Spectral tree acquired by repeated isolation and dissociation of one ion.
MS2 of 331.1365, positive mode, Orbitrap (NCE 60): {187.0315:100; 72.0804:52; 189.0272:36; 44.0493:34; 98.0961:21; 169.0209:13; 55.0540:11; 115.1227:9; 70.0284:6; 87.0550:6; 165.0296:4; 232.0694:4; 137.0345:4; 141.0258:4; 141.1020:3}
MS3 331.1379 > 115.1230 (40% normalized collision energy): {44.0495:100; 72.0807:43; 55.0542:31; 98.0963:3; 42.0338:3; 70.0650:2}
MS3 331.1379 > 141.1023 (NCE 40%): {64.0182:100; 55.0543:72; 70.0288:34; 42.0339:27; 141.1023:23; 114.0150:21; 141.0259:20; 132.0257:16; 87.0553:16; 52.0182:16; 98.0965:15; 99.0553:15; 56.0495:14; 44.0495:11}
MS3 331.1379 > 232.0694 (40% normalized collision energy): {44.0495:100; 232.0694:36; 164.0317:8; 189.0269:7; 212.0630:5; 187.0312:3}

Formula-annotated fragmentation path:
C14H18F3N4O2+ -(C8H3F3N2O2)-> C6H15N2+
C14H18F3N4O2+ -(C7H5F3N2O)-> C7H13N2O+
C14H18F3N4O2+ -(C5H9NO)-> C9H9F3N3O+
adduct: [M+H]+
formula: C14H17F3N4O2
smiles: CC(C)C1C(=O)NCCN1C(=O)Nc1ccc(C(F)(F)F)nc1
